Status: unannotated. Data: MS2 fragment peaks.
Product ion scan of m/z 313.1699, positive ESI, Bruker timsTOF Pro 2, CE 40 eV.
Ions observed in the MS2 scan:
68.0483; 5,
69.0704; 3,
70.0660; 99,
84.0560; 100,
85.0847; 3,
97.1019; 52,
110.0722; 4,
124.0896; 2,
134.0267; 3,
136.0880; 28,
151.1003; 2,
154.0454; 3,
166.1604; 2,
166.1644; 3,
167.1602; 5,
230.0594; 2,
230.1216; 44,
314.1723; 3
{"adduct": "[M+H]+", "neutral_mass": "312.1620", "precursor_ion": "C14H25N4O2S+", "formula": "C14H24N4O2S", "rdbe": "5", "smiles": "Cn1cnnc1C1CCCN1S(=O)(=O)CCC1CCCC1"}
